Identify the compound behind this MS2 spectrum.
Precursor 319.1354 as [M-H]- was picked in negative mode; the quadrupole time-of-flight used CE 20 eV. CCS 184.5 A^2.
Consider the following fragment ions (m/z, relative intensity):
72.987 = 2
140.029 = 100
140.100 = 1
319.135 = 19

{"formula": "C14H20N6OS", "smiles": "CCC(NC(=O)Nc1nnc(C2CC2)s1)c1cnn(CC)c1"}
